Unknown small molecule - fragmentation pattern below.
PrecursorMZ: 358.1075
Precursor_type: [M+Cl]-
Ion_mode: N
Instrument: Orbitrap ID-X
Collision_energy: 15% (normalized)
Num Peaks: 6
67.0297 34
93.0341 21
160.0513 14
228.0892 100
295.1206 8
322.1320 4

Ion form [M+Cl]-; neutral M computed as 358.1075 - 34.9694 = 323.1381.
Got 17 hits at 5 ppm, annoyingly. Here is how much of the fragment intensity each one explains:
C17H17N5O2 -0.4 ppm, 100%
C9H19ClFN9O -1.3 ppm, 92%
C9H21N7O4S +1.6 ppm, 90%
C12H20F3N5S -3.3 ppm, 88%
Going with C17H17N5O2 here - most fragments fit it, -0.4 ppm off, RDBE 12.
Assign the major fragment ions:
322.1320 C17H16N5O2-, loss of hydrogen chloride (ClH)
295.1206 C16H15N4O2-, loss of CH2ClN
228.0892 C11H10N5O-, loss of C6H7ClO
160.0513 C8H6N3O-, loss of C9H11ClN2O
93.0341 C6H5O-, loss of C11H12ClN5O
67.0297 C3H3N2-, loss of C14H14ClN3O2
The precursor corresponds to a C17H17N5O2 species with structure N#Cc1nc(COc2ccccc2)oc1NCCCn1ccnc1.
